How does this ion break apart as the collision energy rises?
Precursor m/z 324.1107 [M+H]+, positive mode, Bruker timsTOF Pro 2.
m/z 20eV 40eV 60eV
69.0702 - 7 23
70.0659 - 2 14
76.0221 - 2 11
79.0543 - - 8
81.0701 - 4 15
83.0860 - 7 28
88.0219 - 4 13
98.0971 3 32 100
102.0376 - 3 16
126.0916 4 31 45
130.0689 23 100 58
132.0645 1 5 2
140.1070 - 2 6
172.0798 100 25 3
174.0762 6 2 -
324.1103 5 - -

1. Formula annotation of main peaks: 130.0689 C6H12NS+; 126.0916 C7H12NO+; 102.0376 C4H8NS+; 98.0971 C6H12N+; 88.0219 C3H6NS+; 83.0860 C6H11+; 81.0701 C6H9+; 76.0221 C2H6NS+
2. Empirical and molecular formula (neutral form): C11H16F3N5OS
3. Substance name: 1-(2-methylpiperidin-1-yl)-2-{[1-(2,2,2-trifluoroethyl)-1H-1,2,3,4-tetrazol-5-yl]sulfanyl}ethan-1-one
4. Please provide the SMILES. CC1CCCCN1C(=O)CSc1nnnn1CC(F)(F)F
